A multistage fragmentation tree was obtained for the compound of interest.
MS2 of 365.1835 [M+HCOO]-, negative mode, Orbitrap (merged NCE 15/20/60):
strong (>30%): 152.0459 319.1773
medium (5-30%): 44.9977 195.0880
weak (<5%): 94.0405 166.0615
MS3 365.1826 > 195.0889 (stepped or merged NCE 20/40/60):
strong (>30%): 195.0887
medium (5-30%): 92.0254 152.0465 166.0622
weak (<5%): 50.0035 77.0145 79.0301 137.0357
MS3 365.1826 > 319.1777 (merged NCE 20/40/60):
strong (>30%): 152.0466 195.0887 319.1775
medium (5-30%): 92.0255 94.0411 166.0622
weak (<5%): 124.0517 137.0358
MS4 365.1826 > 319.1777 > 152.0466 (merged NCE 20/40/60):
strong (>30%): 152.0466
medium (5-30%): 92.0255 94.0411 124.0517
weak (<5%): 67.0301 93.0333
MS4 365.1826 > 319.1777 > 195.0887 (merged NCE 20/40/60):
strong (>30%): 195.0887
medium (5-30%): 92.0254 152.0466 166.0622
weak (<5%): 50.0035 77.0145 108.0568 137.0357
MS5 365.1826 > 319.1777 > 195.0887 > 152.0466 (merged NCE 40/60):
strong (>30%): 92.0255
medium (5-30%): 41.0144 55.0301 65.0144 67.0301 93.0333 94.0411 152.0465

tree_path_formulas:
C17H25N4O5- -(C9H14O3)-> C8H11N4O2-
C17H25N4O5- -(CH2O2)-> C16H23N4O3- -(C10H17NO)-> C6H6N3O2-
C17H25N4O5- -(CH2O2)-> C16H23N4O3- -(C8H12O)-> C8H11N4O2- -(C2H5N)-> C6H6N3O2-
Elemental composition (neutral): C16H24N4O3
Structure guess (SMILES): COC(=O)c1nccc(NCCNC(=O)CC2CCCCC2)n1
